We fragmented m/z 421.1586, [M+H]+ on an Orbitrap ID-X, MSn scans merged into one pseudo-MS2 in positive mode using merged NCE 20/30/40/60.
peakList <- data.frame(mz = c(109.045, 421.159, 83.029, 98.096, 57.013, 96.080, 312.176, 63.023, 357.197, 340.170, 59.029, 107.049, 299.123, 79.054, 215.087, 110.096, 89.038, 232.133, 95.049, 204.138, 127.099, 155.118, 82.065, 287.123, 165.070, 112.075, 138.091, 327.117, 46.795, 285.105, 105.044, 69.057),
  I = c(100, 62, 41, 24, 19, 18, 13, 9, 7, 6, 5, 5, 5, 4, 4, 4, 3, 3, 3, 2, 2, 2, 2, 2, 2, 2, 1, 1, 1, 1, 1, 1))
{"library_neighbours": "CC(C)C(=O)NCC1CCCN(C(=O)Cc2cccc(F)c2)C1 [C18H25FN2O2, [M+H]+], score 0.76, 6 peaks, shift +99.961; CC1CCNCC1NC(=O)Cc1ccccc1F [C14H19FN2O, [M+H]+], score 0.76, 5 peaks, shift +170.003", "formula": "C21H25FN2O4S", "precursor_ion": "C21H26FN2O4S+", "smiles": "O=C(COc1ccccc1)N1CCC(CNS(=O)(=O)Cc2cccc(F)c2)CC1"}
